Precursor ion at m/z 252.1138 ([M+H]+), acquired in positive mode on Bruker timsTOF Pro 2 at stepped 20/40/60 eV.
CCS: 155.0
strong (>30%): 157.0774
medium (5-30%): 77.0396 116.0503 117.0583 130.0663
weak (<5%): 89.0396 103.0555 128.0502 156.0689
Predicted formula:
C15H13N3O
Moieties:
benzene ring, pyridine, pyrazole
Assigned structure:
O=c1ccccn1Cc1ccn(-c2ccccc2)n1
